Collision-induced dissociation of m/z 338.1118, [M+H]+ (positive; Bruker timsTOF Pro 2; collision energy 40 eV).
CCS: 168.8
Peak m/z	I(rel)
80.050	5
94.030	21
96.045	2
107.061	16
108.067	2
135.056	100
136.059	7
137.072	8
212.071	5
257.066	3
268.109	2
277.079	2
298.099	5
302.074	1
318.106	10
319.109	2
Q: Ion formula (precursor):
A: C16H15F3N3O2+
Q: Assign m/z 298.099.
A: C16H13FN3O2+
Q: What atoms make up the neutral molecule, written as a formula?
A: C16H14F3N3O2
Q: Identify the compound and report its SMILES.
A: Cc1ncc(C(=O)N2CCOc3ccc(C(F)(F)F)cc32)c(C)n1
Q: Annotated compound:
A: 4-(2,4-dimethylpyrimidine-5-carbonyl)-6-(trifluoromethyl)-3,4-dihydro-2H-1,4-benzoxazine
